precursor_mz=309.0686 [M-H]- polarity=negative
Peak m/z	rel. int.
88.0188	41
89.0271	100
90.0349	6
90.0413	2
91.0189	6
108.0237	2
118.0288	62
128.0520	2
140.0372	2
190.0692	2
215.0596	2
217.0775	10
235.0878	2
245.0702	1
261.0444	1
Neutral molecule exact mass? 310.0754
Formula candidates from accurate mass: C8H13F2N6O3P (+1.3 ppm), C17H11FN2O3 (+1.6 ppm), C11H19ClF4OS (-7.3 ppm), C10H16F2N4OS2 (+8.1 ppm), C14H15FN2O3S (-9.2 ppm); 66 CHNOPSFCl formulas within 10 ppm
Write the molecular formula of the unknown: C17H11FN2O3
Which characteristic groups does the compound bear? carboxylic acid; amide; benzene ring; pyridine; aryl fluoride
Q: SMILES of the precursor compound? O=C(O)c1ccc(F)c(NC(=O)c2ccc3ncccc3c2)c1
MS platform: Bruker timsTOF Pro 2
Energy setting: 60 eV
Collision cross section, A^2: 242.5
